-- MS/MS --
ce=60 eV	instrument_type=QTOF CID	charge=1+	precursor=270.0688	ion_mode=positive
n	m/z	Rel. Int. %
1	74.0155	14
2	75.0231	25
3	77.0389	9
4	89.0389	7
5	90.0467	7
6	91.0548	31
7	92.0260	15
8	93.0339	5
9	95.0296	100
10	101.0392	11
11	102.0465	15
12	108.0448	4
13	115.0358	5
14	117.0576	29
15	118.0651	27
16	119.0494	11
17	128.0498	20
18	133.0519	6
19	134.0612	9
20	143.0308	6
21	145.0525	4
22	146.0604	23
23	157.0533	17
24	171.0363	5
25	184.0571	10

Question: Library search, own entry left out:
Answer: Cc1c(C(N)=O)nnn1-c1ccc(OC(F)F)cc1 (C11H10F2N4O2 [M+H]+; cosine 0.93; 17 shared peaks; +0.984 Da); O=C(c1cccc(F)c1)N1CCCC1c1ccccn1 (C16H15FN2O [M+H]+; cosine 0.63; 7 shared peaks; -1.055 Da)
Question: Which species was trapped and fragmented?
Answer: [M+H]+
Question: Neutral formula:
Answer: C11H9F2N3O3
Question: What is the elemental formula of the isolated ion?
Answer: C11H10F2N3O3+
Question: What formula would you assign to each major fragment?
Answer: 95.0296 C6H4F+, 77.0389 C6H5+, 75.0231 C6H3+
Question: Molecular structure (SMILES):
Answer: Cc1c(C(=O)O)nnn1-c1ccc(OC(F)F)cc1
